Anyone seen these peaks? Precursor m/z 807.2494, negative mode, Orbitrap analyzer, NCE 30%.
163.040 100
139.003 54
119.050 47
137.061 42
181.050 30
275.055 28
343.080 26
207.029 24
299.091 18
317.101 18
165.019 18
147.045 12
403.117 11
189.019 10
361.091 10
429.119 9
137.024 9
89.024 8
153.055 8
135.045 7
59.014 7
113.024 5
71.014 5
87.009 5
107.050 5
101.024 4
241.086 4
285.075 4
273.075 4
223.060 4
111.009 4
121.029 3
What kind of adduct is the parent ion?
[M-H]-
Deduce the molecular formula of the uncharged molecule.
C41H44O17
Fragment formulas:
343.080 C18H15O7-, 299.091 C17H15O5-, 275.055 C14H11O6-, 181.050 C9H9O4-, 163.040 C9H7O3-, 139.003 C6H3O4-, 137.061 C8H9O2-, 119.050 C8H7O-
Give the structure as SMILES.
C(=CC(=O)OCC=C1C(OC2OC(CO)C(O)C(O)C2O)OC=C(C(=O)OCCc2ccc(O)c(O)c2)C1CC(=O)OCCc1ccc(O)c(O)c1)c1ccccc1
